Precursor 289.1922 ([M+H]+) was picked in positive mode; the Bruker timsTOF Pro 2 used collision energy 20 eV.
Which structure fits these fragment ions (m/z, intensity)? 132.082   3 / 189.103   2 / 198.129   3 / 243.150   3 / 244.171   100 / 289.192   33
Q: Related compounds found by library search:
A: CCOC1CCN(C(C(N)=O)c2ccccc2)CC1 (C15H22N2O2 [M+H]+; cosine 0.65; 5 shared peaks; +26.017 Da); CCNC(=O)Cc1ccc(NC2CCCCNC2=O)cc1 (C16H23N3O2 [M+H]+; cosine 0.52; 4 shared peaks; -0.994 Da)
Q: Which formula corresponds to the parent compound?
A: C17H24N2O2
Q: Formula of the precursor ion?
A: C17H25N2O2+
Q: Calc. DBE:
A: 7
Q: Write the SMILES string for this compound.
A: CCOC1CC(CN2CCc3ccccc3C2C(N)=O)C1
